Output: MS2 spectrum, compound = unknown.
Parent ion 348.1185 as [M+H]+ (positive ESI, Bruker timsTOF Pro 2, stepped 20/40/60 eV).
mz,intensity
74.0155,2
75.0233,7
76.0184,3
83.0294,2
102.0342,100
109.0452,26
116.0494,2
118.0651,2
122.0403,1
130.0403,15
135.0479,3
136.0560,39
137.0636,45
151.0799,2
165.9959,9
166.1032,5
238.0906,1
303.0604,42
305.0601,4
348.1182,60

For [M+H]+ the neutral molecule weighs 348.1185 - 1.0073 = 347.1112.
Searched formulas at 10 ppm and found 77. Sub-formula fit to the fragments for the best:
C10H18FN9S2 +0.5 ppm, 99%
C14H19F2N3O3S -0.9 ppm, 99%
C17H18FN3O2S +2.4 ppm, 99%
C15H20F2NO4P +4.1 ppm, 99%
C14H16F3N3O4 +5.6 ppm, 99%
Candidates C17H18FN3O2S and C10H18FN9S2 share identical fragment coverage; final call C17H18FN3O2S (+2.4 ppm, RDBE 10).
Taking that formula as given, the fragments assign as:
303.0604 C15H12FN2O2S+, loss of dimethylamine or ethylamine (C2H7N)
165.9959 C7H4NO2S+, loss of C10H15FN2
136.0560 C8H7FN+, loss of C9H12N2O2S
109.0452 C7H6F+, loss of C10H13N3O2S; fluorobenzyl
102.0342 C7H4N+, loss of C10H15FN2O2S
Cleaved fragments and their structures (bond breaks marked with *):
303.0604 *C(CNS(=O)(=O)c1cccc(C#N)c1)c1cccc(F)c1
165.9959 *S(=O)(=O)c1cccc(C#N)c1
109.0452 *C(*)c1cccc(F)c1
102.0342 *c1cccc(C#N)c1
Output: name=3-cyano-N-[2-(dimethylamino)-2-(3-fluorophenyl)ethyl]benzene-1-sulfonamide; formula=C17H18FN3O2S; smiles=CN(C)C(CNS(=O)(=O)c1cccc(C#N)c1)c1cccc(F)c1
